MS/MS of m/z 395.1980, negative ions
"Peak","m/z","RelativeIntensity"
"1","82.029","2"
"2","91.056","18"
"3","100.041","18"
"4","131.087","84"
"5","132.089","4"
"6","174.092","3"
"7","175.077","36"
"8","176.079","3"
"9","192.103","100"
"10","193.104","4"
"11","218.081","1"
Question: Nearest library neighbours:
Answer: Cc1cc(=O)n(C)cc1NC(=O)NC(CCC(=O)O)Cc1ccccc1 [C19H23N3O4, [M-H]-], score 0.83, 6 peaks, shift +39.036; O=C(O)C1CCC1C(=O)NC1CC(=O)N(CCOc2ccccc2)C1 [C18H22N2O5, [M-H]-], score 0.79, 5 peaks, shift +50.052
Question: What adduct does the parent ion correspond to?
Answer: [M-H]-
Question: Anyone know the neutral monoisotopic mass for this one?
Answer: 396.2049
Question: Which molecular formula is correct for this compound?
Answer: C23H28N2O4
Question: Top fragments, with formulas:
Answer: 192.103 C11H14NO2-; 175.077 C11H11O2-; 174.092 C11H12NO-; 131.087 C10H11-; 100.041 C4H6NO2-; 91.056 C7H7-
Question: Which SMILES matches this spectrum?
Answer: O=C(O)CCC(Cc1ccccc1)NC(=O)N1CCC(CO)(c2ccccc2)C1
Question: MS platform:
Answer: Bruker timsTOF Pro 2
Question: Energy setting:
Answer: 40 eV
Question: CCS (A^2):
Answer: 199.8
